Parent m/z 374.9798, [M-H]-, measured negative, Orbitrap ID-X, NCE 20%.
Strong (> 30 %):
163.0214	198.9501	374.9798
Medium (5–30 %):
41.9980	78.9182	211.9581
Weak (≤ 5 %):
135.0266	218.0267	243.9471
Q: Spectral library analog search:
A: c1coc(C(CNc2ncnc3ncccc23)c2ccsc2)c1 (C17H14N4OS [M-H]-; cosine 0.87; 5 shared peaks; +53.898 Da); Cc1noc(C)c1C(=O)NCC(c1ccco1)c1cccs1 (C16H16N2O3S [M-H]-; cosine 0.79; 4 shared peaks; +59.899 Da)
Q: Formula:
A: C16H13BrN2O2S
Q: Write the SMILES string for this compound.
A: c1coc(C(CNC(=O)c2cncc(Br)c2)c2ccsc2)c1
